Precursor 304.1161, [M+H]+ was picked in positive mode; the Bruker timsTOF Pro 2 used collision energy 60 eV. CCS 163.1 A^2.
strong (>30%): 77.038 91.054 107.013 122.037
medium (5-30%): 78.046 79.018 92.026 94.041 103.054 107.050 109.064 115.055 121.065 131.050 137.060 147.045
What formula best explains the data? C14H16F3NO3. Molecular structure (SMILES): C=CCN(CC(F)(F)F)C(=O)c1cc(OC)cc(OC)c1.
